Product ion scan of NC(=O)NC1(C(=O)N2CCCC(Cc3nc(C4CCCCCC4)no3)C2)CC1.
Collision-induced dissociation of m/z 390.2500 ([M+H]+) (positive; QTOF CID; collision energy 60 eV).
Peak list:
80.050  12, 81.070  9, 83.049  14, 99.056  38, 108.081  21, 109.065  11, 126.092  100, 139.123  50
